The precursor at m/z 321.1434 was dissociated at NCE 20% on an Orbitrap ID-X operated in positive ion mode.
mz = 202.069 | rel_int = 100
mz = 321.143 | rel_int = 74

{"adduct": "[M+H]+", "candidate_formulas": "C9H23ClF2N6S (-0.1 ppm), C17H21FN2OS (+0.8 ppm), C15H23F2O3P (+2.6 ppm), C11H24Cl2F2N4 (+4.7 ppm); 25 CHNOPSFCl formulas within 5 ppm", "formula": "C17H21FN2OS", "precursor_ion": "C17H22FN2OS+", "fragments": "202.069 C12H12NS+", "rdbe": "8", "groups": "alcohol, tertiary amine, benzene ring, pyrrolidine, thiazole", "smiles": "FC1CC(CO)N(Cc2csc(CCc3ccccc3)n2)C1"}
